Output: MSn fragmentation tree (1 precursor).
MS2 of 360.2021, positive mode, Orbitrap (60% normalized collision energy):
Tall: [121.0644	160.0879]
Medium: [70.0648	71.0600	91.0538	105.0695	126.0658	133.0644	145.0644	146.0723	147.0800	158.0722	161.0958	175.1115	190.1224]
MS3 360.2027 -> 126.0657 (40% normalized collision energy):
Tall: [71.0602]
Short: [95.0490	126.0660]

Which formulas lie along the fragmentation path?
C18H26N5O3+ -(C13H18N2O2)-> C5H8N3O+
1. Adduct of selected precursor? [M+H]+
2. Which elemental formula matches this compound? C18H25N5O3
3. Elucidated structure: COc1cccc(C2CCN(C(=O)NCc3nc(N(C)C)no3)CC2)c1
